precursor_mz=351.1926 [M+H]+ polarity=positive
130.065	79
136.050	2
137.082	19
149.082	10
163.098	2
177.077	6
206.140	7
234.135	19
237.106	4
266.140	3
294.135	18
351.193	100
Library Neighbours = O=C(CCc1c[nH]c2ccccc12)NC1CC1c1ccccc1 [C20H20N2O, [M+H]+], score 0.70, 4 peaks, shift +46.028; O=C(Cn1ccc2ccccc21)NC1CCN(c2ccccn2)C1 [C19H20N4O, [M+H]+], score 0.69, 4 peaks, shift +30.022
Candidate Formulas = C11H23F5N6O (-0.1 ppm), C19H22N6O (-0.5 ppm), C19H30N2S2 (+0.8 ppm), C18H26N2O5 (+3.3 ppm), C8H25ClF2N10O (-4.6 ppm); 21 CHNOPSFCl formulas within 5 ppm
Formula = C19H22N6O
Rdbe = 12
Groups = amide; tertiary amine; benzene ring; indole; piperazine; pyrimidine
Smiles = CN1CCN(c2cc(NC(=O)Cn3ccc4ccccc43)ncn2)CC1
Instrument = Orbitrap ID-X
Collision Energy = merged NCE 20/45/60
